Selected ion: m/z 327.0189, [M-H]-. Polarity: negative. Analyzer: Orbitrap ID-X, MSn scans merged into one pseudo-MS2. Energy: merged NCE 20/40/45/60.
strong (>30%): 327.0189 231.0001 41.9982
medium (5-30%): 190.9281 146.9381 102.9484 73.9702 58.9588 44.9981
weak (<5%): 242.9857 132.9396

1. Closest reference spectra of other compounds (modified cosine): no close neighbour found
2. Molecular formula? C11H12ClF3N2O2S
3. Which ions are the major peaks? 231.0001 C8H8ClN2O2S-; 41.9982 CNO-
4. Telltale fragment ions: 41.9982 = cyanate
5. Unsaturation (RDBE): 5
6. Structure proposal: O=C(c1s[nH]c(=O)c1Cl)N(CCC(F)(F)F)CC1CC1
